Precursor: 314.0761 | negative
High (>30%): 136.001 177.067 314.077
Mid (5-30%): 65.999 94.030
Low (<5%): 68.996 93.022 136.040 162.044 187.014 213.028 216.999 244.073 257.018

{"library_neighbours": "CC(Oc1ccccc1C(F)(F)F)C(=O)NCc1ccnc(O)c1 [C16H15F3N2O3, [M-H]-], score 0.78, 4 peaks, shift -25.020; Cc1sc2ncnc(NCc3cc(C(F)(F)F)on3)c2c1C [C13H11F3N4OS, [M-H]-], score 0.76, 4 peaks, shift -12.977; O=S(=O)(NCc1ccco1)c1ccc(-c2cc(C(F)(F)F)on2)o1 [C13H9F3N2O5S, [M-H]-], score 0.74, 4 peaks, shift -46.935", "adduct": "[M-H]-", "candidate_formulas": "C13H12F3N3O3 (+1.0 ppm), C10H19ClFN3O3S (+4.5 ppm), C7H14F5N3O5 (-6.3 ppm); 56 CHNOPSFCl formulas within 10 ppm", "formula": "C13H12F3N3O3", "groups": "amide; pyridine; trifluoromethyl", "smiles": "C(F)(F)(F)c1cc(C(C)(C)NC(=O)c2cncc(O)c2)no1", "name": "5-hydroxy-N-{2-[5-(trifluoromethyl)-1,2-oxazol-3-yl]propan-2-yl}pyridine-3-carboxamide", "instrument": "Bruker timsTOF Pro 2", "collision_energy": "20/40/60 eV combined", "ccs": "174.0"}
